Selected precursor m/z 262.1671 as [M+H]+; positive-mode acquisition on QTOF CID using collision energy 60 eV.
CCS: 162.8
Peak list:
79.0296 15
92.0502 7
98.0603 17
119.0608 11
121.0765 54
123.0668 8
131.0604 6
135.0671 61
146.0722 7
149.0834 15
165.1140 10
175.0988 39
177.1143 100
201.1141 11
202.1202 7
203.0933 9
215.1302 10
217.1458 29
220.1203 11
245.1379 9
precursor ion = C13H20N5O+
formula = C13H19N5O
rdbe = 7
smiles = NC(=O)C1CCN(c2cc(N3CCCC3)ncn2)C1
